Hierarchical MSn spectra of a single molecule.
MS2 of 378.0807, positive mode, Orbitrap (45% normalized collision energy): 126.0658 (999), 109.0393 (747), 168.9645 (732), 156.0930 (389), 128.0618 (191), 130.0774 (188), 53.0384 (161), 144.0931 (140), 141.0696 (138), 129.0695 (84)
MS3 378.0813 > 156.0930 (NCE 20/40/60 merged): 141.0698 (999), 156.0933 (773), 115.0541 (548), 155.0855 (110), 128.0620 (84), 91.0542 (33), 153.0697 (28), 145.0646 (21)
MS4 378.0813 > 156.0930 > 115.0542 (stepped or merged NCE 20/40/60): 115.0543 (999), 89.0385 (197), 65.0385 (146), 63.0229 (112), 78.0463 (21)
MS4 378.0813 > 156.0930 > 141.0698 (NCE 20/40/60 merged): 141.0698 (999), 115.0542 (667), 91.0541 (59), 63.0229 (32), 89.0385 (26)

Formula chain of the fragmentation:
C17H21BrN3O2+ -(C5H9BrN3O2)-> C12H12+ -(C3H5)-> C9H7+
C17H21BrN3O2+ -(C5H9BrN3O2)-> C12H12+ -(CH3)-> C11H9+
Adduct	[M+H]+
Formula	C17H20BrN3O2
Smiles	C1CC1c1nnc(NCC2(c3cccc(Br)c3)CCOCC2)o1
